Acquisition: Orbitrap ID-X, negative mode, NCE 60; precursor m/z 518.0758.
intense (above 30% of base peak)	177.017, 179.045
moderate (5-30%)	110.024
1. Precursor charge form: [M+Cl]-
2. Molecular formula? C24H19F2N3O4S
3. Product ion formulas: 110.024 C5H4NO2-
4. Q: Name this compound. Baloxavir
5. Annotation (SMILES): O1CCN2C(=O)c3c(O)c(=O)ccn3N(C3c4ccccc4SCc4c3ccc(F)c4F)C2C1
